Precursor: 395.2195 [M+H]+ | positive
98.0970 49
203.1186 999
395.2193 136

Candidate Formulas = C21H26N6O2 (+1.3 ppm), C20H31ClN4O2 (-3.4 ppm), C26H28F2O (+3.6 ppm), C19H36FO3PS (+3.9 ppm), C18H36ClN2O3P (-7.6 ppm); 65 CHNOPSFCl formulas within 10 ppm
Formula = C21H26N6O2
Smiles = c1ccnc(N2CCNC(=O)C2)c1NC(=O)c1ccc(N2CCC(C)CC2)nc1
Instrument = Bruker timsTOF Pro 2
Collision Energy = stepped 20/40/60 eV
Ccs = 206.1
